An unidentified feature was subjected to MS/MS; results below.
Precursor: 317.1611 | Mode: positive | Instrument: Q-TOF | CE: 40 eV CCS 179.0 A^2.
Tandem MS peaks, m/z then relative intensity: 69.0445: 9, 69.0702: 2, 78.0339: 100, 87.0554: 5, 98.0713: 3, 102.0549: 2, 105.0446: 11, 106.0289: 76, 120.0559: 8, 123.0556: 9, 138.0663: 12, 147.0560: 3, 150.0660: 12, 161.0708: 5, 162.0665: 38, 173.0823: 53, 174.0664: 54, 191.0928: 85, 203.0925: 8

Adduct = [M+H]+
Fragments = 191.0928 C9H11N4O+, 174.0664 C9H8N3O+, 173.0823 C9H9N4+, 162.0665 C8H8N3O+, 78.0339 C5H4N+
Formula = C16H20N4O3
Rdbe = 9
Smiles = O=C(COC1CCCC1)NCCc1noc(-c2ccccn2)n1
